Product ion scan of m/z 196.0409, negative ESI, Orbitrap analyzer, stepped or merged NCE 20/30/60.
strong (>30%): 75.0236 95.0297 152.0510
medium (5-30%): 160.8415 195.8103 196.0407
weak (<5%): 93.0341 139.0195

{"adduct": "[M-H]-", "formula": "C9H8FNO3", "fragments": "152.0510 C8H7FNO-; 95.0297 C6H4F-; 75.0236 C6H3-", "smiles": "O=C(O)CNC(=O)c1cccc(F)c1"}
